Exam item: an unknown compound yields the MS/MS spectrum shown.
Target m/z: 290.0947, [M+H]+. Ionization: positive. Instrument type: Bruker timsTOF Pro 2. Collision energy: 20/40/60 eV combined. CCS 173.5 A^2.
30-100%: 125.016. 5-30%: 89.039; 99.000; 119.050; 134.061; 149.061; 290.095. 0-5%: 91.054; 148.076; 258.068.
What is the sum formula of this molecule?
C16H16ClNO2
Which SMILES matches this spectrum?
COCc1cccc(C(=O)NCc2cccc(Cl)c2)c1
Name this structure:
N-[(3-chlorophenyl)methyl]-3-(methoxymethyl)benzamide
